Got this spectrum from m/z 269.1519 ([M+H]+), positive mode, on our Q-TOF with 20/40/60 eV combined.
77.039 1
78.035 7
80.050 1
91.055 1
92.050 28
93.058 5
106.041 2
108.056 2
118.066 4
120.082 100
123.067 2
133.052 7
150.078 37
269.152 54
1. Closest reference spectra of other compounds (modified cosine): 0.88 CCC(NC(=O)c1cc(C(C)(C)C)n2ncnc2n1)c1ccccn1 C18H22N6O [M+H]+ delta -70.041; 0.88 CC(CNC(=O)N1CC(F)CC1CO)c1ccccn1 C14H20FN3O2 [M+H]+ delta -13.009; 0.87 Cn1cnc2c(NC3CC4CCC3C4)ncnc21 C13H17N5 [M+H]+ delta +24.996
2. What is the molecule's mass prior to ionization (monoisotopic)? 268.1436
3. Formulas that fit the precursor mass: C11H17FN6O (-0.6 ppm), C14H16N6 (+3.7 ppm), C13H20N2O4 (+8.6 ppm); 20 CHNOPSFCl formulas within 10 ppm
4. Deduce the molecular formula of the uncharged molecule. C14H16N6
5. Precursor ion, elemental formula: C14H17N6+
6. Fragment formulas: 150.078 C6H8N5+, 133.052 C6H5N4+, 120.082 C8H10N+, 92.050 C6H6N+, 78.035 C5H4N+
7. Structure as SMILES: CCC(Nc1ncnc2c1ncn2C)c1ccccn1
